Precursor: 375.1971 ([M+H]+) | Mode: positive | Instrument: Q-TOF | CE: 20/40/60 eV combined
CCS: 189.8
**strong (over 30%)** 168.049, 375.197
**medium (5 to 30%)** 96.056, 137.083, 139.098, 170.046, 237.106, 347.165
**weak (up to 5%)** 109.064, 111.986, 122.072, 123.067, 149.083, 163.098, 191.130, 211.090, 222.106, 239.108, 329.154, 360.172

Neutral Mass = 374.1889
Precursor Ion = C18H27N6OS+
Fragments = 237.106 C12H17N2OS+, 168.049 C8H10NOS+, 139.098 C6H11N4+
Formula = C18H26N6OS
Rdbe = 9
Smiles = CN(Cc1nccc(N)n1)C1CCN(C(=O)c2csc(C(C)(C)C)n2)C1
Name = 2-({[1-(2-tert-butyl-1,3-thiazole-4-carbonyl)pyrrolidin-3-yl](methyl)amino}methyl)pyrimidin-4-amine
